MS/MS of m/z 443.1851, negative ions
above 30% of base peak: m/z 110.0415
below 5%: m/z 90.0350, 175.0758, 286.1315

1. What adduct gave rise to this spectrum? [M+HCOO]-
2. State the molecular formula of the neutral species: C20H23FN6O2
3. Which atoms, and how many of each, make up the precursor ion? C21H24FN6O4-
4. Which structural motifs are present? tertiary amine, urea, benzene ring, pyrrolidine, pyrazole, aryl fluoride
5. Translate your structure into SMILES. Cc1c(-c2cc(CN3CCC(NC(=O)Nc4ccc(F)cc4)C3)on2)cnn1C
6. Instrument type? Bruker timsTOF Pro 2
7. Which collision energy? 40 eV
8. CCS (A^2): 204.9
